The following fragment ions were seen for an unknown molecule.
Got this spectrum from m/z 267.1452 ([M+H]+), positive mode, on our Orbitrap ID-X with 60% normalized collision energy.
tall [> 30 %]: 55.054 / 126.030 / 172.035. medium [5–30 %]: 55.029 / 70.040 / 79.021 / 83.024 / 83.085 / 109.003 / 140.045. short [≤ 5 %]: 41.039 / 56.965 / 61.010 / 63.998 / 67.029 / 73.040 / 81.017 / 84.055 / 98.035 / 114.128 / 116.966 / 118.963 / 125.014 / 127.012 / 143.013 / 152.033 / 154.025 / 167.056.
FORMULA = C12H18N4O3
SMILES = CN(C(=O)c1[nH]c(=O)[nH]c(=O)c1N)C1CCCCC1
